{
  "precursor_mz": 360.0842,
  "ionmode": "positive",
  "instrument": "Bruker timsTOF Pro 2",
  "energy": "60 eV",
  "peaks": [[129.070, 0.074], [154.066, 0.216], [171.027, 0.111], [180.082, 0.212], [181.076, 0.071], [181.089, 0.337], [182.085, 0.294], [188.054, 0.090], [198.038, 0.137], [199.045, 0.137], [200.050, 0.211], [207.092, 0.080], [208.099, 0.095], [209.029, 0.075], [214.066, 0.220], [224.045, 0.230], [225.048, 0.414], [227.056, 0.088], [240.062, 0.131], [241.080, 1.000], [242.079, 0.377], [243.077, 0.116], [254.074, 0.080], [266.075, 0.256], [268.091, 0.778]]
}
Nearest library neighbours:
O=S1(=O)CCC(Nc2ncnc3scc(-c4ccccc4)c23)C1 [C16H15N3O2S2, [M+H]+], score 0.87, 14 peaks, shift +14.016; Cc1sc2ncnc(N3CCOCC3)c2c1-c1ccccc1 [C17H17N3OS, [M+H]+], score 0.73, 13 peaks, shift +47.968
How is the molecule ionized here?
[M+H]+
Candidate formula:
C17H17N3O2S2
Peak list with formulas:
268.091 C15H14N3S+, 266.075 C15H12N3S+, 254.074 C14H12N3S+, 225.048 C13H9N2S+
SMILES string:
s1cc(-c2ccc(C)cc2)c2c(NC3CCS(=O)(=O)C3)ncnc12
What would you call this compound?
3-{[5-(4-methylphenyl)thieno[2,3-d]pyrimidin-4-yl]amino}-1lambda6-thiolane-1,1-dione
